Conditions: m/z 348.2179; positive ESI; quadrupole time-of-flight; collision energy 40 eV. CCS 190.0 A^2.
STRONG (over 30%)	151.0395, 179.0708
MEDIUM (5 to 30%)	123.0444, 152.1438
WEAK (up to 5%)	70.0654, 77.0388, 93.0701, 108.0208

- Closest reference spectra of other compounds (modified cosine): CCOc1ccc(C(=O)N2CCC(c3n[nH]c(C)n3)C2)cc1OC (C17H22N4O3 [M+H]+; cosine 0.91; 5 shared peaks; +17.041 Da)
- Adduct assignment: [M+H]+
- Calc. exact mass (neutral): 347.2097
- Formula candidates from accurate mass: C20H29NO4 (+2.8 ppm), C10H27F2N7O4 (+3.9 ppm), C10H28ClF2N9 (-5.2 ppm), C11H28F3N7S (+7.8 ppm); 22 CHNOPSFCl formulas within 10 ppm
- Candidate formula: C20H29NO4
- Structure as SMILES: CCOc1ccc(C(=O)N2CCCC2C2CCCCC2O)cc1OC
- So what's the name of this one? 2-[1-(4-ethoxy-3-methoxybenzoyl)pyrrolidin-2-yl]cyclohexan-1-ol
